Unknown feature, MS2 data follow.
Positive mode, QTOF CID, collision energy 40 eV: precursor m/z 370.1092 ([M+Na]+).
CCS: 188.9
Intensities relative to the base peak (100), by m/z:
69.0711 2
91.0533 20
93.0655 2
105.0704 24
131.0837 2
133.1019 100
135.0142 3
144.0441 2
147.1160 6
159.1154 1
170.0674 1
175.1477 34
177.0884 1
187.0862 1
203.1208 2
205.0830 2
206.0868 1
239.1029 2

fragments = 133.1019 C10H13+; 105.0704 C8H9+; 91.0533 C7H7+
diagnostic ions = 91.0533 = benzyl/tropylium
formula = C18H21NO4S
groups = sulfonamide; benzene ring
smiles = CCc1ccc(C(C)NS(=O)(=O)c2ccc3c(c2)OCCO3)cc1
